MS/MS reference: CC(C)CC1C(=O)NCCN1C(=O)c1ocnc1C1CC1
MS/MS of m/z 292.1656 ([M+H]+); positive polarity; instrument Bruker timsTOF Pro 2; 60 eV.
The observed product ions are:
{"msms": [[80.050, 1.00, "C5H6N+"], [108.045, 0.73, "C6H6NO+"], [81.033, 0.32, "C5H5O+"], [136.039, 0.20, "C7H6NO2+"], [109.028, 0.12], [78.034, 0.11, "C5H4N+"], [77.039, 0.08, "C6H5+"], [179.085, 0.07]]}
